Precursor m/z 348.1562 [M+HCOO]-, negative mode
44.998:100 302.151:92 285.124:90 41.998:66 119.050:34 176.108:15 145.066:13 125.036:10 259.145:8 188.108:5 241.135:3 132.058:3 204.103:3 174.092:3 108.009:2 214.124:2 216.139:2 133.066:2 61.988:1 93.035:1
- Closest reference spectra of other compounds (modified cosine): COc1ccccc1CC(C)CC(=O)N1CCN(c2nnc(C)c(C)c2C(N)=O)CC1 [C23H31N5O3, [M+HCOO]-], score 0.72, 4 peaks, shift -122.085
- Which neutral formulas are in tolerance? C16H21N3O3 (-1.0 ppm), C11H22ClN7O (+1.9 ppm), C8H23ClFN7O2 (-1.9 ppm); 13 CHNOPSFCl formulas within 5 ppm
- Give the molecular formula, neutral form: C16H21N3O3
- Give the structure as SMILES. NC(=O)NC1(C(=O)N2CCC(c3ccc(O)cc3)CC2)CC1
- Instrument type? Orbitrap ID-X, MSn scans merged into one pseudo-MS2
- CE: stepped or merged NCE 15/20/40/60
